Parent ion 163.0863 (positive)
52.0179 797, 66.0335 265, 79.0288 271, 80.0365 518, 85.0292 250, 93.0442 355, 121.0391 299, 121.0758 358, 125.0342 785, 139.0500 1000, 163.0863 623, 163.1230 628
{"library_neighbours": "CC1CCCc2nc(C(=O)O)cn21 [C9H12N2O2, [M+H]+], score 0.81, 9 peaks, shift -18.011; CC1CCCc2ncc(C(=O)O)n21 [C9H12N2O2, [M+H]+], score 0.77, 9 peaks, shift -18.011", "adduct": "[M+H-H2O]+", "candidate_formulas": "C9H12N2O2 (-1.6 ppm), C4H13ClN6 (+3.1 ppm)", "formula": "C9H12N2O2", "fragments": "121.0758 C7H9N2+; 93.0442 C5H5N2+; 80.0365 C4H4N2+", "smiles": "CC1CCc2nc(C(=O)O)cn2C1", "instrument": "Orbitrap ID-X", "collision_energy": "stepped or merged NCE 20/45/60"}
